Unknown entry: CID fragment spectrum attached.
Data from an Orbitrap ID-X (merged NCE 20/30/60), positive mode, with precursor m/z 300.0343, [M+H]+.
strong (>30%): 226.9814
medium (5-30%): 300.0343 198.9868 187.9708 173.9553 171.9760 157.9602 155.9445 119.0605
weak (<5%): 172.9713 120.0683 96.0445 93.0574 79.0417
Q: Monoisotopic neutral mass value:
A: 299.0269
Q: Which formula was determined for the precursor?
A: C11H15BrN3O2+
Q: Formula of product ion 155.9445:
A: C5H3BrN+
Q: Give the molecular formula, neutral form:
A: C11H14BrN3O2
Q: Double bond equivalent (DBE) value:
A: 6
Q: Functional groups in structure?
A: amide; alcohol; aniline nitrogen; pyridine; aryl bromide
Q: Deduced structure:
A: CN(C)c1ncc(Br)cc1C(=O)N1CC(O)C1
